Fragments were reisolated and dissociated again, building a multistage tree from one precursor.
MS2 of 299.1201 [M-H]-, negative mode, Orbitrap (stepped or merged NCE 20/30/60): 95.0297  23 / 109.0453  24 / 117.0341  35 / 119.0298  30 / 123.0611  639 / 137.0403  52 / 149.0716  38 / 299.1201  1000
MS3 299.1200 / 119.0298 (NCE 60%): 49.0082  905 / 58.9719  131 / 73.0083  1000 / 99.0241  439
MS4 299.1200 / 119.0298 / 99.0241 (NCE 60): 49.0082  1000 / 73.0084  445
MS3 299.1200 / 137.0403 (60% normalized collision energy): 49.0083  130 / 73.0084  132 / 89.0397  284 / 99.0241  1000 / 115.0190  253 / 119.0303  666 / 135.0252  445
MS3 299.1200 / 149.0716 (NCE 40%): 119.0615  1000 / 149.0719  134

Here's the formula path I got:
C17H16FN2O2-, minus C9H12N2O2 gives C8H4F-, minus FH gives C8H3-
C17H16FN2O2-, minus C9H10N2O gives C8H6FO-
C17H16FN2O2-, minus C9H7FO gives C8H9N2O-
{"formula": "C17H17FN2O2", "smiles": "CC(C(=O)Nc1cnc2c(c1)COCC2)c1cccc(F)c1"}
